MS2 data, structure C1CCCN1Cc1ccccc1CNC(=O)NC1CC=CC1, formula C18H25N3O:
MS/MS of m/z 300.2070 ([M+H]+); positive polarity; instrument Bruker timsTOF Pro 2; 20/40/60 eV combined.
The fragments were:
MZ Intensity
70.0652 0.02
77.0387 0.08
91.0545 0.22
93.0701 0.23
103.0546 0.02
105.0702 0.24
117.0577 0.03
118.0657 0.08
119.0497 0.07
120.0813 0.48
146.0608 0.34
174.1284 0.09
191.1552 0.02
217.1343 1.00
229.1338 0.03
300.2077 0.42
